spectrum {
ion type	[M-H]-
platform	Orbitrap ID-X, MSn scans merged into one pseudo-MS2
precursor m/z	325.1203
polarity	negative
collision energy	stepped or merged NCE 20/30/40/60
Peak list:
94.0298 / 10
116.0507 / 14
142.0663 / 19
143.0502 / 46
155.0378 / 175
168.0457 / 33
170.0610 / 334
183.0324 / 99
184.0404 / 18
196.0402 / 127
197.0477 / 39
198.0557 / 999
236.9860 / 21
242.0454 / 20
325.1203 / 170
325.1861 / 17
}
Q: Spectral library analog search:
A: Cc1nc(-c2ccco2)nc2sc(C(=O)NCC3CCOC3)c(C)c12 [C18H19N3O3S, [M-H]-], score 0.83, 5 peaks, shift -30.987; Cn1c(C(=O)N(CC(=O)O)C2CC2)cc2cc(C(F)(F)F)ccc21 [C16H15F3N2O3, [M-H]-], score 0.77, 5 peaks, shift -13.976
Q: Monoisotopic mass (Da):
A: 326.1267
Q: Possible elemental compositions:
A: C12H24Cl2N4O2 (-0.2 ppm), C15H19FN2O5 (-0.7 ppm), C16H23O5P (-2.3 ppm), C18H18N2O4 (+2.8 ppm); 25 CHNOPSFCl formulas within 5 ppm
Q: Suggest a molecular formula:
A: C18H18N2O4
Q: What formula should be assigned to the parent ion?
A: C18H17N2O4-
Q: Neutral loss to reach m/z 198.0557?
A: C6H9NO2
Q: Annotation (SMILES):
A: c12ccccc1oc(=O)c1cc(C(=O)NCC3CCCO3)n(C)c12
Q: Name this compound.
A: 1-METHYL-4-OXO-N-[(OXOLAN-2-YL)METHYL]-1H,4H-CHROMENO[4,3-B]PYRROLE-2-CARBOXAMIDE
